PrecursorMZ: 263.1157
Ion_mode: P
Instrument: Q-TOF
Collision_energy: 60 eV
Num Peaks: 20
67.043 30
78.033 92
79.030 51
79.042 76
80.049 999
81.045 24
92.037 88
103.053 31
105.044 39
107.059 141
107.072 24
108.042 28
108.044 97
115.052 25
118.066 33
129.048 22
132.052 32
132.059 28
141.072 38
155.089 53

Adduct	[M+H]+
Neutral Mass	262.1066
Precursor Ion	C12H15N4O3+
Fragments	107.059 C6H7N2+; 92.037 C5H4N2+; 79.042 C5H5N+; 79.030 C4H3N2+; 78.033 C5H4N+
Formula	C12H14N4O3
Rdbe	8
Groups	amide; imide; pyrimidine
Smiles	CCc1ncncc1C(=O)NC1CCC(=O)NC1=O
